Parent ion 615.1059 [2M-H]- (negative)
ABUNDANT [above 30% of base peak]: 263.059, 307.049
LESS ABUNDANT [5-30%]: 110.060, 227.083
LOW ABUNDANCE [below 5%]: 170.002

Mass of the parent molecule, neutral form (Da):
308.0564
Give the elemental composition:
C14H13ClN2O4
Enter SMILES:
O=C(O)c1cc(Cl)cc(NC(=O)Cc2c(C)noc2C)c1
Instrument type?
Bruker timsTOF Pro 2
CE:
40 eV
CCS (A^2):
255.8
